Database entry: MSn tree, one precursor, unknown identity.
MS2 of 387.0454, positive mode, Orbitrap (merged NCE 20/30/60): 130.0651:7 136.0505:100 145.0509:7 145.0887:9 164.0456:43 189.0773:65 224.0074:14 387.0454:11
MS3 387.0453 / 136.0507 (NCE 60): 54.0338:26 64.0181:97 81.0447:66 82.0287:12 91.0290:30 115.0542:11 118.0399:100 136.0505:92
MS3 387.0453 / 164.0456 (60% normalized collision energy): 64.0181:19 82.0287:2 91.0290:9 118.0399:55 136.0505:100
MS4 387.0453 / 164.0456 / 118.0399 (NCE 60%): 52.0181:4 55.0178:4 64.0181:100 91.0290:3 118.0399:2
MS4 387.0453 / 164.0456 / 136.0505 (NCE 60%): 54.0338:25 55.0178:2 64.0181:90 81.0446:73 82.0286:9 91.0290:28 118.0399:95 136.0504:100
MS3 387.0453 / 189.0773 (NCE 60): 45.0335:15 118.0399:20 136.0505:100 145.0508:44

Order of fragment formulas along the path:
C17H16BrN4O2+, minus C8H7BrO gives C9H9N4O+
1. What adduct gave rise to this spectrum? [M+H]+
2. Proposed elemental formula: C17H15BrN4O2
3. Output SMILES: O=C(c1ccc2[nH]cnc2n1)N1CCOC(c2ccc(Br)cc2)C1
